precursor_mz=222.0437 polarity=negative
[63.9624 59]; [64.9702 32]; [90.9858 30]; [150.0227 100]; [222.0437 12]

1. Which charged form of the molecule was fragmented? [M-H]-
2. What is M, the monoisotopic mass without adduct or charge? 223.0514
3. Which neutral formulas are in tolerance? C10H10ClN3O (-1.2 ppm), C7H13NO5S (-2.1 ppm), C5H7F2N5O3 (-3.2 ppm), C8H14FNOS2 (+4.0 ppm); 6 CHNOPSFCl formulas within 5 ppm
4. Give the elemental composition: C7H13NO5S
5. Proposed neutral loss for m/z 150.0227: C3H4O2
6. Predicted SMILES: O=C(O)CCS(=O)(=O)N1CCOCC1
7. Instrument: Orbitrap ID-X
8. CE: stepped or merged NCE 15/20/60
